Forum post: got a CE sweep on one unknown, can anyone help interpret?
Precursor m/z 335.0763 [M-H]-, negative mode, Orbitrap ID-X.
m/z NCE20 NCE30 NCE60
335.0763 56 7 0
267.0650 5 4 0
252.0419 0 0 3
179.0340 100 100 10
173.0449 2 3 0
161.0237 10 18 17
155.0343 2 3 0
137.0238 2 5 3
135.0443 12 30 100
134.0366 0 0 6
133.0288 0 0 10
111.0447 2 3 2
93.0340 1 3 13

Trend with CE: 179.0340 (C9H7O4-) dominant early, 135.0443 (C8H7O2-) dominant late.
{"fragments": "179.0340 C9H7O4-, 161.0237 C9H5O3-, 135.0443 C8H7O2-, 133.0288 C8H5O2-, 93.0340 C6H5O-", "formula": "C16H16O8", "class": "Phenylpropanoids and polyketides / Cinnamic acids and derivatives", "smiles": "O=C(C=Cc1ccc(O)c(O)c1)OC1CC(C(=O)O)=CC(O)C1O", "name": "5-O-Caffeoylshikimic acid", "reported_from": "Sarcandra glabra, Pteridium aquilinum and 15 more"}
